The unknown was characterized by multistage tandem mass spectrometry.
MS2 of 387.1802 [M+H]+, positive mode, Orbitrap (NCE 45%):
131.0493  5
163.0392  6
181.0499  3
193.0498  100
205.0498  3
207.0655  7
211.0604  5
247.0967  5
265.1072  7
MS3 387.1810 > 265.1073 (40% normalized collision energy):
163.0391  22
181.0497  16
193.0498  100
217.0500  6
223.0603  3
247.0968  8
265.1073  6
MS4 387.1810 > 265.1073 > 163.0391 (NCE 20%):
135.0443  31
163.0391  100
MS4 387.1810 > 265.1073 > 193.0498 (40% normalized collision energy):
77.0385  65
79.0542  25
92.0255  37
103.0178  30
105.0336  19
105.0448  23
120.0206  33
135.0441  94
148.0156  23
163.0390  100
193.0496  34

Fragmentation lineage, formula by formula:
C22H27O6+ -(C8H10O)-> C14H17O5+ -(C5H10O2)-> C9H7O3+
C22H27O6+ -(C8H10O)-> C14H17O5+ -(C4H8O)-> C10H9O4+
FORMULA: C22H26O6
CLASS: Flavans
SMILES: COc1cc(OC)c2c(c1CC(O)C(C)(C)O)OC(c1ccccc1)CC2=O
